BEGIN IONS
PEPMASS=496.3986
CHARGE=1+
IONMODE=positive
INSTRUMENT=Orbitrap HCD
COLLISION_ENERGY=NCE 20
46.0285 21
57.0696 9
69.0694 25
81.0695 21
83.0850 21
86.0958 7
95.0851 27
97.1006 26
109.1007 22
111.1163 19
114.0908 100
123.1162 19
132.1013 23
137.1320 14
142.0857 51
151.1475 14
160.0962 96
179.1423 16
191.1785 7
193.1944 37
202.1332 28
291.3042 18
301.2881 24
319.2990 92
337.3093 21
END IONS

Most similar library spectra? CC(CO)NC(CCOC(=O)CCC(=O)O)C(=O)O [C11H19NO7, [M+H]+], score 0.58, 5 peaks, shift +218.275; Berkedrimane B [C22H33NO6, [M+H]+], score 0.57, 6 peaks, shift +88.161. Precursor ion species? [M+H]+. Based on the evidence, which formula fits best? C29H53NO5. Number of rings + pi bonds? 4. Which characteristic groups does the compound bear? ester; lactone; long alkyl chain. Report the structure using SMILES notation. C(C(C)C)C(NC=O)C(=O)OC(CCCCCCCCCCC)CC1OC(=O)C1CCCCCC. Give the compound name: orlistat.
